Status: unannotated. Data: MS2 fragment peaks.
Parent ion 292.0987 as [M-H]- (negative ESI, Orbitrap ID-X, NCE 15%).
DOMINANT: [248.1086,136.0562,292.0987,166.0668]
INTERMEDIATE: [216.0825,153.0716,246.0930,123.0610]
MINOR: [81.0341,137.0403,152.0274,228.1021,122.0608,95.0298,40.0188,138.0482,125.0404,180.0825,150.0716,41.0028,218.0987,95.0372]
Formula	C15H16FNO4
Rdbe	8
Groups	carboxylic acid, methoxy, secondary amine, benzene ring, furan, aryl fluoride
Smiles	O(C)c1ccc(C(C)NCc2ccc(C(=O)O)o2)cc1F
